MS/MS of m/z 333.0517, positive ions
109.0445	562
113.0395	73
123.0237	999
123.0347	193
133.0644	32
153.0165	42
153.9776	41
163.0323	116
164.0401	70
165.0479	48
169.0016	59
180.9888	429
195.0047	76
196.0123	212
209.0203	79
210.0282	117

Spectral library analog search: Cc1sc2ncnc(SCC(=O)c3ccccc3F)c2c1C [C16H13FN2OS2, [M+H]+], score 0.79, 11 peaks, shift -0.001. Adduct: [M+H]+. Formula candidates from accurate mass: C13H11F3N2O3S (+0.5 ppm), C24H6F2 (+2.0 ppm), C16H13FN2OS2 (-2.7 ppm), C10H19Cl2N2O4P (-4.6 ppm); 55 CHNOPSFCl formulas within 5 ppm. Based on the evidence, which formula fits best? C16H13FN2OS2. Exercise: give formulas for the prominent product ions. 180.9888 C7H5N2S2+, 123.0237 C7H4FO+, 109.0445 C7H6F+. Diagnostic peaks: 109.0445 = fluorobenzyl. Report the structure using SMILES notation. CCc1cc2c(SCC(=O)c3ccc(F)cc3)ncnc2s1. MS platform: Orbitrap ID-X. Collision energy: 60% (normalized).
